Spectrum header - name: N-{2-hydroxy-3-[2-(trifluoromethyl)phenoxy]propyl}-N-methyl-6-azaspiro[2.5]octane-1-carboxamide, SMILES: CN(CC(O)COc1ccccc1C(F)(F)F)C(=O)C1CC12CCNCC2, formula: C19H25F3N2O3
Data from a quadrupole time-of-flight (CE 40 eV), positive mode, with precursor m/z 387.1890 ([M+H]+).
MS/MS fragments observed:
intense [> 30 %]: 81.0699 109.0651 138.0917 210.0931 250.1053
moderate [5–30 %]: 110.0969 147.0442
Collision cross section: 188.7
